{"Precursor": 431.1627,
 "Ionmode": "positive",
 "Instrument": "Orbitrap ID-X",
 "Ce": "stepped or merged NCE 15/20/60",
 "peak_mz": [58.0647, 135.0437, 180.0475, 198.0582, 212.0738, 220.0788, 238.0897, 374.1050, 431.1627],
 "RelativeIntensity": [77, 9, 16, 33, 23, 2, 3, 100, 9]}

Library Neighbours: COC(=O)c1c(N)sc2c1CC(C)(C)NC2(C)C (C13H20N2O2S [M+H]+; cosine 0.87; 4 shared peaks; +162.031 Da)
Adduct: [M+H]+
Formula: C22H26N2O5S
Groups: ester, amide, methoxy, secondary amine, benzene ring, thiophene
Smiles: COC(=O)c1c(NC(=O)Cc2ccc3c(c2)OCO3)sc2c1CC(C)(C)NC2(C)C
